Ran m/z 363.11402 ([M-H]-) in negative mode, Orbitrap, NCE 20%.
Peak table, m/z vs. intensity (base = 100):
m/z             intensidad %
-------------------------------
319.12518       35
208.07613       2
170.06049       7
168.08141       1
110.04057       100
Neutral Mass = 364.1223
Candidate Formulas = C14H14F2N8O2 (+1.4 ppm), C13H27ClF2N2OS2 (-2.3 ppm), C21H17FN2O3 (-2.8 ppm); 59 CHNOPSFCl formulas within 5 ppm
Formula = C21H17FN2O3
Neutral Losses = CO2 (carbon dioxide) to 319.12518
Smiles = O=C(NCC1CN(c2ccc(F)cc2)C(=O)O1)c1cccc2ccccc12
